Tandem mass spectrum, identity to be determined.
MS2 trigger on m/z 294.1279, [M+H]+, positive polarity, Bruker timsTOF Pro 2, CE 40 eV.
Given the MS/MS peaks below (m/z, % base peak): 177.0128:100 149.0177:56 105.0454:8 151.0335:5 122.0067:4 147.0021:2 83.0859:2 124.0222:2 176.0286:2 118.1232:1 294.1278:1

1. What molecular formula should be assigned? C14H19N3O2S
2. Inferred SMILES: CC(C)C(CCO)NC(=O)c1sc2ncccc2c1N
